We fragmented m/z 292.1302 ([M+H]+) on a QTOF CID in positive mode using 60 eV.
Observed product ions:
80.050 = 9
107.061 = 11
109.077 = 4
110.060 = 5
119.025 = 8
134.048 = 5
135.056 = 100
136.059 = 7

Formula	C14H17N3O4
Smiles	Cc1cnccc1NC(=O)N1CC2COCC2(C(=O)O)C1
